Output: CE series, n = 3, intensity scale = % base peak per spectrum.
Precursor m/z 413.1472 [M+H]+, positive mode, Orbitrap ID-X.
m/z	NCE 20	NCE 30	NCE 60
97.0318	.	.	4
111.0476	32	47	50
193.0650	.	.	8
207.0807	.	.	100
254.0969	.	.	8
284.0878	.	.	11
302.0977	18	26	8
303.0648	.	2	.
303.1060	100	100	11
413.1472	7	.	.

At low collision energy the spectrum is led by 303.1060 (C20H14FNO+); at high energy, 207.0807 (C15H11O+) takes over.
Candidate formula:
C26H18F2N2O
Translate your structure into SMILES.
c1cnc(F)cc1CC1(Cc2ccnc(F)c2)c2ccccc2C(=O)c2ccccc21
